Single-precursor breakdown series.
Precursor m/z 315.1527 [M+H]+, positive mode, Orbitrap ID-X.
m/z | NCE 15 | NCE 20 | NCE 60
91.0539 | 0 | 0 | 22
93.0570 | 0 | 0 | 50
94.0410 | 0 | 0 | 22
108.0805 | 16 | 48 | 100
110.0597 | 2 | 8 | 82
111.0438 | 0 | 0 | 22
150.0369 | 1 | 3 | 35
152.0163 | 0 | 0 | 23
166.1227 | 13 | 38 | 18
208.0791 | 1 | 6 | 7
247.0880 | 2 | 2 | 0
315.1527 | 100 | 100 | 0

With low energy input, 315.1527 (C18H23N2OS+) is the prominent product ion; with high energy input, 108.0805 (C7H10N+) is.
Annotated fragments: 166.1227 C10H16NO+; 152.0163 C7H6NOS+; 150.0369 C8H8NS+; 110.0597 C6H8NO+; 108.0805 C7H10N+; 94.0410 C6H6O+; 93.0570 C6H7N+; 91.0539 C7H7+
Provide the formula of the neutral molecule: C18H22N2OS
In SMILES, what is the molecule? CCCCOc1ccc(NC(=S)Nc2ccc(C)cc2)cc1
Which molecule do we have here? 1-(4-butoxyphenyl)-3-(4-methylphenyl)thiourea
